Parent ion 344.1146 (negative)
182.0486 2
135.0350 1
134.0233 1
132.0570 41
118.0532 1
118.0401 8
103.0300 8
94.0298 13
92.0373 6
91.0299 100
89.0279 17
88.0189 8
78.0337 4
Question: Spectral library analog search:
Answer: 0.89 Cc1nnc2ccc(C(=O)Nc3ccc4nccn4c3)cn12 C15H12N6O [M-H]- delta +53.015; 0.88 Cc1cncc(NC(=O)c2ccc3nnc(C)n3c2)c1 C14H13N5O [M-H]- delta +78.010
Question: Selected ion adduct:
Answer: [M-H]-
Question: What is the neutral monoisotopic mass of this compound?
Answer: 345.1226
Question: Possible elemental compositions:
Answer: C19H15N5O2 (-2.0 ppm), C9H24N5O5PS (-4.9 ppm), C15H24Cl2F3N (-5.5 ppm), C11H19F4N5OS (-8.0 ppm); 65 CHNOPSFCl formulas within 10 ppm
Question: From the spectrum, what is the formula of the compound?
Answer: C19H15N5O2
Question: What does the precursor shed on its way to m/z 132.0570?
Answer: C12H8N2O2
Question: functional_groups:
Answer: amide; benzene ring; pyridine
Question: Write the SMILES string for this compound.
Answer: n12cc(C(=O)Nc3cccc(Oc4ccncc4)c3)ccc1nnc2C
Question: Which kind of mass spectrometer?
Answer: Bruker timsTOF Pro 2
Question: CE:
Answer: 60 eV
Question: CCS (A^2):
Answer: 190.3
